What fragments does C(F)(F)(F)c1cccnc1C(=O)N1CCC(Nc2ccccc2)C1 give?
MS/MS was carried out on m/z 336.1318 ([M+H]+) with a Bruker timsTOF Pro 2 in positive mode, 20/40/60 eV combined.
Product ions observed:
high: [146.022, 336.132]
mid: [106.066, 118.066, 126.016, 174.017, 243.074, 308.100]
low: [70.066, 77.039, 91.055, 94.066, 134.086, 146.097, 148.036, 203.043, 270.083]
Collision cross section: 169.6
